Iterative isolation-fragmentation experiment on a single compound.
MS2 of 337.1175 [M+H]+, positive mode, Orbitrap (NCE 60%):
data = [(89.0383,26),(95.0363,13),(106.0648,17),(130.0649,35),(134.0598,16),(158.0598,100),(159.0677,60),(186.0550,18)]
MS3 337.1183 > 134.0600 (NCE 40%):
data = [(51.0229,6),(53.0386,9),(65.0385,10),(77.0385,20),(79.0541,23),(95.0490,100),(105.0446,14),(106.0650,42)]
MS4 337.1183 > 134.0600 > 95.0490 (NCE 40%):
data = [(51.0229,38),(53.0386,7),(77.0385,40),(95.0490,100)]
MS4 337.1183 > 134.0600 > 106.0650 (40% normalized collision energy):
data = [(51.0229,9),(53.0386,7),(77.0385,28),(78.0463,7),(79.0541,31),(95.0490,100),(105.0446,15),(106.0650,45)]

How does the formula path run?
C19H17N2O4+ -(C11H9NO3)-> C8H8NO+ -(C2HN)-> C6H7O+
C19H17N2O4+ -(C11H9NO3)-> C8H8NO+ -(CO)-> C7H8N+
Anyone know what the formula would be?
C19H16N2O4
Structure, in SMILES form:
c12ccccc1n(C)c(=O)cc2C(=O)Nc1ccc2c(c1)OCCO2
Substance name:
CeMMEC13
